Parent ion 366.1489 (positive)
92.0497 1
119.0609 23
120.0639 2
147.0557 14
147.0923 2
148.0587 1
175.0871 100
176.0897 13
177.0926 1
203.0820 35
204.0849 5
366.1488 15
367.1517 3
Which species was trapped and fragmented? [M+H]+
Monoisotopic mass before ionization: 365.1409
Which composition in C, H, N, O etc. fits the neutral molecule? C17H23N3O4S
Substructure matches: amide, sulfone, benzene ring, piperidine, imidazole
Output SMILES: CCn1c(=O)n(CC(=O)N2CCCC(S(C)(=O)=O)C2)c2ccccc21
Compound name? 1-ethyl-3-[2-(3-methanesulfonylpiperidin-1-yl)-2-oxoethyl]-2,3-dihydro-1H-1,3-benzodiazol-2-one
MS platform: Bruker timsTOF Pro 2
Which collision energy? 20/40/60 eV combined
CCS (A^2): 179.2
